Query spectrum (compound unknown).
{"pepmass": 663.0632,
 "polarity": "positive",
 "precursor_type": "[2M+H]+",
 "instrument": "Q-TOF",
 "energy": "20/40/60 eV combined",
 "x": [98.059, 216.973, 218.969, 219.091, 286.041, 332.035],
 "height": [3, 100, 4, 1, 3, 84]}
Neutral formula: C13H14ClNO5S. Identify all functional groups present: carboxylic acid; amide; sulfone; benzene ring; aryl chloride. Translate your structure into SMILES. CS(=O)(=O)c1ccc(Cl)c(C(=O)N(CC(=O)O)C2CC2)c1.
